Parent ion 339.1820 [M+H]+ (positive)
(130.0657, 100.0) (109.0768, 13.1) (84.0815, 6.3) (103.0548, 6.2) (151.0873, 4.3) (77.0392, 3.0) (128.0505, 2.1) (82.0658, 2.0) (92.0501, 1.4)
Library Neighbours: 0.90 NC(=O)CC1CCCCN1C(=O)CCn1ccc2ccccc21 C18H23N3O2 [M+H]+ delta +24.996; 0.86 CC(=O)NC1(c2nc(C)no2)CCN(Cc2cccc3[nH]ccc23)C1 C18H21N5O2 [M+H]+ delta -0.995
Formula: C19H22N4O2
Smiles: Cc1nc(C2(NC(=O)CCc3c[nH]c4ccccc34)CCCC2)no1
Name: 3-(1H-indol-3-yl)-N-[1-(5-methyl-1,2,4-oxadiazol-3-yl)cyclopentyl]propanamide
Instrument: Bruker timsTOF Pro 2
Collision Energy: 60 eV
Ccs: 174.4
